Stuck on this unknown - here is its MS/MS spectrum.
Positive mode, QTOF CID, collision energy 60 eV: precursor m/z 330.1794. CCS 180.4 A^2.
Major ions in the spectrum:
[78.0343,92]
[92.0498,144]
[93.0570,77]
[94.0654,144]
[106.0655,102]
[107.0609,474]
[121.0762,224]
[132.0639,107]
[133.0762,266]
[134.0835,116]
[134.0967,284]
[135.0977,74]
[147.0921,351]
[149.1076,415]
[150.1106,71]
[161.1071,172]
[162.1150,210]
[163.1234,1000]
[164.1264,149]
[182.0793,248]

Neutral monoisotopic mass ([M+H]+): 330.1794 - 1.0073 = 329.1721 Da
Candidate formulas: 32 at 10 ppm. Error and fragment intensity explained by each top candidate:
C16H22F3N3O +1.9 ppm, 100%
C14H19N9O +2.6 ppm, 100%
C19H21F2N3 +5.4 ppm, 100%
The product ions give C16H22F3N3O and C14H19N9O the same support; formula: C16H22F3N3O (+1.9 ppm, RDBE 6).
Peak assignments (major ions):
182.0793 C7H11F3NO+, loss of C9H12N2
163.1234 C10H15N2+, loss of C6H8F3NO
162.1150 C10H14N2+, loss of C6H9F3NO
161.1071 C10H13N2+, loss of C6H10F3NO
149.1076 C9H13N2+, loss of C7H10F3NO
147.0921 C9H11N2+, loss of C7H12F3NO
133.0762 C8H9N2+, loss of C8H14F3NO
121.0762 C7H9N2+, loss of C9H14F3NO
107.0609 C6H7N2+, loss of C10H16F3NO
Matched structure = 1-{[6-(pyrrolidin-1-yl)pyridin-3-yl]methyl}-4-(trifluoromethyl)piperidin-4-ol, C16H22F3N3O, OC1(C(F)(F)F)CCN(Cc2ccc(N3CCCC3)nc2)CC1
